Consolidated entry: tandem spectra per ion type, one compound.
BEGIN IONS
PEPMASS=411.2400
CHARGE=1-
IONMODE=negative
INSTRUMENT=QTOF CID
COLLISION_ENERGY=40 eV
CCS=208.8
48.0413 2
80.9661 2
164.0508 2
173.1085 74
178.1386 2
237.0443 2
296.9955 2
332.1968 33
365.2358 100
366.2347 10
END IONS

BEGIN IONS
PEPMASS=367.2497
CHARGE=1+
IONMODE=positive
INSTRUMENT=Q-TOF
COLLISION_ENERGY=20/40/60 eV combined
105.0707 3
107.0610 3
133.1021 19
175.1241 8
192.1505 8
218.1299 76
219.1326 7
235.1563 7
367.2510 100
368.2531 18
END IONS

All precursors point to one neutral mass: 366.2418 from 411.2400 as [M+HCOO]-, 366.2424 from 367.2497 as [M+H]+.
1. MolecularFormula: C22H30N4O
2. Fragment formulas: from the [M+HCOO]- precursor, 365.2358 C22H29N4O-, 173.1085 C11H13N2-
3. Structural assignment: c1(C(C)NC(=O)NCC2CCN(c3ccncc3)CC2)cccc(C)c1C
4. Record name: 1-[1-(2,3-dimethylphenyl)ethyl]-3-{[1-(pyridin-4-yl)piperidin-4-yl]methyl}urea
